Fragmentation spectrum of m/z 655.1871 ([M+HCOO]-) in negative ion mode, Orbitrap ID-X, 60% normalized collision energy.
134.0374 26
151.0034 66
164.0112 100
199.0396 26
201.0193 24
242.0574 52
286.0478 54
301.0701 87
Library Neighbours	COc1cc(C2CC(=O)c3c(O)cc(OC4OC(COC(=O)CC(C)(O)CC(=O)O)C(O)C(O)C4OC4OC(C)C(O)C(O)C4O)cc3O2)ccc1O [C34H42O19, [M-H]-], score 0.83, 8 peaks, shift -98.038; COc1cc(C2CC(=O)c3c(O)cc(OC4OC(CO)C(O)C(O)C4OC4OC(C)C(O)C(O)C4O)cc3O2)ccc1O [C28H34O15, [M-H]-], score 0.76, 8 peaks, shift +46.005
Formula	C28H34O15
Fragments	301.0701 C16H13O6-, 164.0112 C8H4O4-, 151.0034 C7H3O4-
Class	Flavonoids / Flavonoid glycosides
Np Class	Shikimates and Phenylpropanoids > Flavonoids
Smiles	COc1ccc(C2CC(=O)c3c(O)cc(OC4OC(COC5OC(C)C(O)C(O)C5O)C(O)C(O)C4O)cc3O2)cc1O
Name	hesperidin
